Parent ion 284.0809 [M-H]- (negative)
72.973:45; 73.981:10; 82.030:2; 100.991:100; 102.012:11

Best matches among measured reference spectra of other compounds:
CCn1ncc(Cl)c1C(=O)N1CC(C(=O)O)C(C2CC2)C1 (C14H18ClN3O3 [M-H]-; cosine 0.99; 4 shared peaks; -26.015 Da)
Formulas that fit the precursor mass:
C12H16ClN3O3 (+0.6 ppm), C7H17Cl2N7O (+3.6 ppm), C13H11N5O3 (+7.0 ppm); 31 CHNOPSFCl formulas within 10 ppm
Elemental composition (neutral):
C12H16ClN3O3
Contained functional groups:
carboxylic acid, amide, pyrazole, aryl chloride
Best-matching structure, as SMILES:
CCn1ncc(Cl)c1C(=O)N(CC(=O)O)C1CCC1
Which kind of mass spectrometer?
Bruker timsTOF Pro 2
CE:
60 eV
Collision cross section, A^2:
162.6
